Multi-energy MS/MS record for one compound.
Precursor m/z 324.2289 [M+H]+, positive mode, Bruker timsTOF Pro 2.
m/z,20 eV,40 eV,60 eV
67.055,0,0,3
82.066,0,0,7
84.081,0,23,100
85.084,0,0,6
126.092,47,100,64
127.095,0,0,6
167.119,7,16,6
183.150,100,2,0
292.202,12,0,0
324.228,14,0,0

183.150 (C10H19N2O+) rules the low-energy spectrum, and 84.081 (C5H10N+) rules the high-energy one.
Formula: C17H29N3O3
Smiles: COC1(CNC(=O)N2CCCC2CN(C(C)=O)C2CC2)CCC1
